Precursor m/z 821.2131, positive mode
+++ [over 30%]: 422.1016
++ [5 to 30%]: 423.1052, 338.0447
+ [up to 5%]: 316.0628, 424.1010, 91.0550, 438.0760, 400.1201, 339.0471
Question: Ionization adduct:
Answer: [2M+Na]+
Question: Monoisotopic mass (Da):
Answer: 399.1116
Question: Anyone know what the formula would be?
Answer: C19H20F3NO3S
Question: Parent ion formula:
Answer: C38H40F6N2NaO6S2+
Question: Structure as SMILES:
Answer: S(=O)(=O)(c1ccccc1C(F)(F)F)N(Cc1ccccc1)C(CO)C1CC1
Question: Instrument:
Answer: Bruker timsTOF Pro 2
Question: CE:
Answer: 20/40/60 eV combined
Question: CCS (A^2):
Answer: 261.4
